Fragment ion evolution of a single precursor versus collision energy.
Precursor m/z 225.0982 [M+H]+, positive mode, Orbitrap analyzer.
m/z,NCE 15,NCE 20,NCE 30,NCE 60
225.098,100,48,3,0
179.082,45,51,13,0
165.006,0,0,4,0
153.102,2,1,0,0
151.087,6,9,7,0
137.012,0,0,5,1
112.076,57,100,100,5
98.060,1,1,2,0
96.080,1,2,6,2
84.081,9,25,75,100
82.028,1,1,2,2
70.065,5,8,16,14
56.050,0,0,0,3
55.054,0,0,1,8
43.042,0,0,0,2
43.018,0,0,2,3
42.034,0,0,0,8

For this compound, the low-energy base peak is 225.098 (C9H13N4O3+) and the high-energy base peak is 84.081 (C5H10N+).
- What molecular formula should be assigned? C9H12N4O3
- Candidate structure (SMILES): O=C(O)c1cn(CC(=O)N2CCCC2)nn1
